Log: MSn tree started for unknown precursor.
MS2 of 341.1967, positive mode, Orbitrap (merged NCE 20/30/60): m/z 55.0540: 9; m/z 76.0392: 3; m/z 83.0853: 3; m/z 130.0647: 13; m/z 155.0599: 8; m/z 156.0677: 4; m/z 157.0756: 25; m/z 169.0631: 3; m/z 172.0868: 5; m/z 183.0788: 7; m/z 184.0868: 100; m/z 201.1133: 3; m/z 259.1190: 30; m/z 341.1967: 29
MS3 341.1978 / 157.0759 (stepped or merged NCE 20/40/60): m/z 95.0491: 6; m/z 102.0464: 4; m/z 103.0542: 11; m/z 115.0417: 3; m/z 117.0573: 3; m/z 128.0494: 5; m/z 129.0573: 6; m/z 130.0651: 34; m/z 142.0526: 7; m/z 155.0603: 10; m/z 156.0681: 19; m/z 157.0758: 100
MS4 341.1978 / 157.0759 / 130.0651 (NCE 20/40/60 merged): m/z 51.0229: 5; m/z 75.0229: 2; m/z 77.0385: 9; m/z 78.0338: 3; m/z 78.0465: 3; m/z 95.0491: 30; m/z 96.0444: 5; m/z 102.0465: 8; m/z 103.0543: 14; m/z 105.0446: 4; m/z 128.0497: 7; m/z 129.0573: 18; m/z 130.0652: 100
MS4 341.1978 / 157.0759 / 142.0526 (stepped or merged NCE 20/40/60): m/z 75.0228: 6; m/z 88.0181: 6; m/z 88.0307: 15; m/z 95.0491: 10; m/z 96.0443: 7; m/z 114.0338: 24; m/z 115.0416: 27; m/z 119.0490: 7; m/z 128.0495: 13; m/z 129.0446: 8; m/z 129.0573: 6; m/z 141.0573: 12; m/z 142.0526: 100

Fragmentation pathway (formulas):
C19H25N4O2+, minus C9H16N2O2 gives C10H9N2+, minus CHN gives C9H8N+
C19H25N4O2+, minus C9H16N2O2 gives C10H9N2+, minus CH3 gives C9H6N2+
Name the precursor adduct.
[M+H]+
Identify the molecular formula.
C19H24N4O2
Tentative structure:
O=C(COC1CCCCC1)N1CCc2[nH]cnc2C1c1cccnc1
